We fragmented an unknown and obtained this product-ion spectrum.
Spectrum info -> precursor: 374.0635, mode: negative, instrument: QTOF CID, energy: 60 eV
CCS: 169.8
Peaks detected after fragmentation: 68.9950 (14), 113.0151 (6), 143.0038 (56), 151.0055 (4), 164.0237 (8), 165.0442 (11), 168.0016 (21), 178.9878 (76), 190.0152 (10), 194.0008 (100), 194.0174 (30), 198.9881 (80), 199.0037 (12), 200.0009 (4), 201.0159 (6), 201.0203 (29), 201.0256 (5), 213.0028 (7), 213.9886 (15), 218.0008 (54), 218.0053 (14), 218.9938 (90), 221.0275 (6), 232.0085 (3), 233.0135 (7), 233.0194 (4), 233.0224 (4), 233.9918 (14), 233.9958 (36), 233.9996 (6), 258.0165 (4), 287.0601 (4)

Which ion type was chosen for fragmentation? [M-H]-
State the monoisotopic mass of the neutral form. 375.0710
Which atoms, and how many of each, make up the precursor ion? C14H12ClF3N5O2-
Peak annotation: 178.9878 C7H3ClF3-, 68.9950 CF3-
Label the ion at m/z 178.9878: C7H3ClF3-
Which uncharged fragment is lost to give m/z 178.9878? C7H9N5O2
Give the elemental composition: C14H13ClF3N5O2
Determine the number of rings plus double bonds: 9
Structural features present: carboxylic acid; tertiary amine; benzene ring; pyrrolidine; trifluoromethyl; aryl chloride
Connectivity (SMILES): O=C(O)C1CCCN1Cc1nnnn1-c1ccc(Cl)cc1C(F)(F)F
